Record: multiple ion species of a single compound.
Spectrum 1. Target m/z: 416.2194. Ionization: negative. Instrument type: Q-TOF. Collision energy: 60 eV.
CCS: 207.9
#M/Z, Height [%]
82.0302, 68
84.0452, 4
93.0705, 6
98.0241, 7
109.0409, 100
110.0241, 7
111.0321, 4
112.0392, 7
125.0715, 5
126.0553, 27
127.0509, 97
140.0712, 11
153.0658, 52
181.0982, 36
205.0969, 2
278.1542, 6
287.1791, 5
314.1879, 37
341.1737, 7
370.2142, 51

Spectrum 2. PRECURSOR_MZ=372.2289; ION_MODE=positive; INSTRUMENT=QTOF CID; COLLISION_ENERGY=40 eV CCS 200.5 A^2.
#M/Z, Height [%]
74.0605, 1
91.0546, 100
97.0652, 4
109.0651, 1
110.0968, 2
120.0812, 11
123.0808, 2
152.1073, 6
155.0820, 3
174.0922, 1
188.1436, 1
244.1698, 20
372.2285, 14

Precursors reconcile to 371.2212 from 416.2194 as [M+HCOO]-; 371.2216 from 372.2289 as [M+H]+.
{"formula": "C21H29N3O3", "fragments": "from the [M+HCOO]- precursor, 370.2142 C21H28N3O3-; 153.0658 C7H9N2O2-; 127.0509 C5H7N2O2-; 109.0409 C5H5N2O-; 82.0302 C4H4NO-", "smiles": "C12(CCN(Cc3ccccc3)CC1)CC(NC(=O)C1CCC(=O)N1)CCO2"}
